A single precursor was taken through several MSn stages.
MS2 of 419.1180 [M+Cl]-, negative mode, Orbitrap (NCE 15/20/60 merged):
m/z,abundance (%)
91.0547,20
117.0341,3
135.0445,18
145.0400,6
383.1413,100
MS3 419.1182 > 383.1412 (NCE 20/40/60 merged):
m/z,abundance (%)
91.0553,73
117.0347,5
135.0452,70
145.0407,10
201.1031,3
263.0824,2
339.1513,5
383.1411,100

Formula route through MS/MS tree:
C21H21ClFN2O4- -(ClH)-> C21H20FN2O4-
Molecular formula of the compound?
C21H21FN2O4
SMILES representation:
O=C(Cc1cccc(C(=O)O)c1)NC1CCN(C(=O)c2ccccc2F)CC1
